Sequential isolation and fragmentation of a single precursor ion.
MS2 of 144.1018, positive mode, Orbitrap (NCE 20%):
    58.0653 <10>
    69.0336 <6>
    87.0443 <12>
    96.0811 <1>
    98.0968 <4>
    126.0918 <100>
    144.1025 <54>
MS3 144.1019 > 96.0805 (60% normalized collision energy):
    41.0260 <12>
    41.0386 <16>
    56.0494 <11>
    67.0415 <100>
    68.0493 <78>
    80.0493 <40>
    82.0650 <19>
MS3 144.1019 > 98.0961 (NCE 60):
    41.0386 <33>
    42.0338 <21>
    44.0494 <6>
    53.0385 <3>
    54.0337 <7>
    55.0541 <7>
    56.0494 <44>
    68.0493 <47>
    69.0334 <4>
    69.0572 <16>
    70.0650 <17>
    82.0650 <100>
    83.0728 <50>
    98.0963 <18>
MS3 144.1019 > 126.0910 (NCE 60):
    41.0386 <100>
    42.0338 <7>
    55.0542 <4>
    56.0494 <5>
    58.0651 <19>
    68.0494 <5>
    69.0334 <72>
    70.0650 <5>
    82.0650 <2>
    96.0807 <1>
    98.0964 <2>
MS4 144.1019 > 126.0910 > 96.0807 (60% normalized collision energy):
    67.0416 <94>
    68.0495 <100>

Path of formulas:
C7H14NO2+ -(CH4O2)-> C6H10N+
C7H14NO2+ -(CH2O2)-> C6H12N+
C7H14NO2+ -(H2O)-> C7H12NO+ -(CH2O)-> C6H10N+
- What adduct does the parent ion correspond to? [M+H]+
- Provide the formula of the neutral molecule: C7H13NO2
- Proposed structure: CCC1NCCC1C(=O)O
